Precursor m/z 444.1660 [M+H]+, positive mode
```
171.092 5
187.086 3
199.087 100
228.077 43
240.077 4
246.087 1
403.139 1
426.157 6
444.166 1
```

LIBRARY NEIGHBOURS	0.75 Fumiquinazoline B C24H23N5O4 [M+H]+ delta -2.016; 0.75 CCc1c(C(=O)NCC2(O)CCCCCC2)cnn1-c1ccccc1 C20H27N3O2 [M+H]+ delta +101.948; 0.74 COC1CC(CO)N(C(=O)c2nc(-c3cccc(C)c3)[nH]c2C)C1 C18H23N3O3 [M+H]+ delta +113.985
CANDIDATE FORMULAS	C16H30F5NO3S2 (0.0 ppm), C10H23F5N9O3P (+1.3 ppm), C24H21N5O4 (-1.4 ppm), C15H23FN9O4P (-1.7 ppm), C17H32ClFN3O3PS (+2.9 ppm); 96 CHNOPSFCl formulas within 5 ppm
FORMULA	C24H21N5O4
FRAGMENTS	426.157 C24H20N5O3+, 228.077 C12H10N3O2+, 199.087 C12H11N2O+
NEUTRAL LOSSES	H2O (water) to 426.157
NP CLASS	Alkaloids / Anthranilic acid alkaloids
NAME	BRD-K35234321-001-01-9
SMILES	CC1C(=O)N2c3ccccc3C3(O)CC4C(=O)NC(C)(c5nc6ccccc6c(=O)n54)N1C23
MAIN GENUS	Aspergillus
INSTRUMENT	Orbitrap ID-X
COLLISION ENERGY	20% (normalized)
